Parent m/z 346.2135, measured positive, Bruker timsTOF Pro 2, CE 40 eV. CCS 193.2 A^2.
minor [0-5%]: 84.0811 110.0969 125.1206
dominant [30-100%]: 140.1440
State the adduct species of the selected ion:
[M+H]+
Monoisotopic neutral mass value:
345.2052
Which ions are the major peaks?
140.1440 C9H18N+, 84.0811 C5H10N+
Which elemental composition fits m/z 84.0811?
C5H10N+
Neutral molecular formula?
C19H27N3O3
Q: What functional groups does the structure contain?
amide, lactam, tertiary amine, benzene ring, piperidine
Resolved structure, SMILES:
CC1Oc2ccc(NC(=O)C(C(C)C)N3CCCCC3)cc2NC1=O
